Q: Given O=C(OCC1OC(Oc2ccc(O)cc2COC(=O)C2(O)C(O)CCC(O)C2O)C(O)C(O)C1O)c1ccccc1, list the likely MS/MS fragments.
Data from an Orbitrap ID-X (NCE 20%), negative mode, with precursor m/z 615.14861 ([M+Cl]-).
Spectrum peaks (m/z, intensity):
strong (>30%): 173.04526 191.05569 405.11636
medium (5-30%): 139.04004 313.03345 314.04138 315.04883
weak (<5%): 145.05049 155.03488 285.09677
